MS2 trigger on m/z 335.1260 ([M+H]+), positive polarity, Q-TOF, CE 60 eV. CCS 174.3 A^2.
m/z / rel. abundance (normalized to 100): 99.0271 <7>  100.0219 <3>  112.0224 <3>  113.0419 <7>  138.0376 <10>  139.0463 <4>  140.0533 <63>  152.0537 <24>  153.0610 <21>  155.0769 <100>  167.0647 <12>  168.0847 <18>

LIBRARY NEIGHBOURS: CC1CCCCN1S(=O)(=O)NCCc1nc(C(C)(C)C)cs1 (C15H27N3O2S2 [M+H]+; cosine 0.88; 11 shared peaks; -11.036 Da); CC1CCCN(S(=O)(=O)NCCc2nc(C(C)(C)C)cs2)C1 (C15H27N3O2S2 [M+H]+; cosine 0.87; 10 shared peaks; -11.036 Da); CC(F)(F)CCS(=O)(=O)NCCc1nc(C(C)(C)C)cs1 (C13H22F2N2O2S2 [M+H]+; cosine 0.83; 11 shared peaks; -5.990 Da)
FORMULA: C14H23FN2O2S2
FRAGMENTS: 168.0847 C9H14NS+, 153.0610 C8H11NS+, 152.0537 C5H11FNOS+, 140.0533 C7H10NS+, 139.0463 C4H10FNOS+, 138.0376 C7H8NS+, 112.0224 C2H7FNOS+, 100.0219 C4H6NS+
RDBE: 4
SMILES: C(Cc1nc(C(C)(C)C)cs1)NS(=O)(=O)CC1(F)CCC1
NAME: N-[2-(4-tert-butyl-1,3-thiazol-2-yl)ethyl]-1-(1-fluorocyclobutyl)methanesulfonamide
